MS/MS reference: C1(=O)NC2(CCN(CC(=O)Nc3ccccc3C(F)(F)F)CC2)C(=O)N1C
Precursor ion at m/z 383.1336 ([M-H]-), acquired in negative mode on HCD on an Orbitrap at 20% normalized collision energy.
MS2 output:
strong (>30%): 383.134
medium (5-30%): 160.037 194.093
weak (<5%): 247.039 269.020
